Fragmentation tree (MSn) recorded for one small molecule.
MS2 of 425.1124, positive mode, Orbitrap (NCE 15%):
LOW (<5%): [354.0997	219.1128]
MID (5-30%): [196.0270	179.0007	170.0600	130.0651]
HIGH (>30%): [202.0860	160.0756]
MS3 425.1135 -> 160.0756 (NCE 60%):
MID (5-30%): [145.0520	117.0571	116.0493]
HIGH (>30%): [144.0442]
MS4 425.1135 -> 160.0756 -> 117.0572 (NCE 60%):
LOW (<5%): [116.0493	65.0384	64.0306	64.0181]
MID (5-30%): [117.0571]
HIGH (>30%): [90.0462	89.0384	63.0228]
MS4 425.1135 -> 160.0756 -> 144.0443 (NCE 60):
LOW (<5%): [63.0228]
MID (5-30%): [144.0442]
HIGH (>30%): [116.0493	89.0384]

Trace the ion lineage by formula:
C20H18ClN6O3+ -(C10H8ClN5O2)-> C10H10NO+ -(C2H3O)-> C8H7N+
C20H18ClN6O3+ -(C10H8ClN5O2)-> C10H10NO+ -(CH4)-> C9H6NO+
1. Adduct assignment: [M+H]+
2. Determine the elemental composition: C20H17ClN6O3
3. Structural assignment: COC(=O)C(Cc1c[nH]c2ccccc12)NC(=O)c1ccc(Cl)cc1-n1cnnn1
